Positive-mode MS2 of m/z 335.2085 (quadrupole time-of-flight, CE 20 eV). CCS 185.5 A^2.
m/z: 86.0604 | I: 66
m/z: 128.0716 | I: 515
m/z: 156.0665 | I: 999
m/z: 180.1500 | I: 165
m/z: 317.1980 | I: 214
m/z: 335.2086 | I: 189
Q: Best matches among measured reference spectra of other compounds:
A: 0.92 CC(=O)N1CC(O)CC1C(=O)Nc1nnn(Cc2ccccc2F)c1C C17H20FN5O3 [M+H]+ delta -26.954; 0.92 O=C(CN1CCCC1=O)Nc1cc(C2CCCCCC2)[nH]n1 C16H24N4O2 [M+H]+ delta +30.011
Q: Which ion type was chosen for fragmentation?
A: [M+H]+
Q: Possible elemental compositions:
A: C14H27FN4O4 (-1.2 ppm), C17H26N4O3 (+2.2 ppm), C15H31N2O4P (-2.8 ppm), C16H31ClN2O3 (-3.3 ppm), C22H26N2O (-9.8 ppm); 20 CHNOPSFCl formulas within 10 ppm
Q: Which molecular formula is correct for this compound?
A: C17H26N4O3
Q: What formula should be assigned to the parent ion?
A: C17H27N4O3+
Q: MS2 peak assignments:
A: 317.1980 C17H25N4O2+, 180.1500 C10H18N3+, 156.0665 C7H10NO3+, 128.0716 C6H10NO2+, 86.0604 C4H8NO+
Q: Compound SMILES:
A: CC(=O)N1CCOCC1C(=O)Nc1cc(C)n(C2CCCCC2)n1
Q: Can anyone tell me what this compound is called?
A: 4-acetyl-N-(1-cyclohexyl-5-methyl-1H-pyrazol-3-yl)morpholine-3-carboxamide
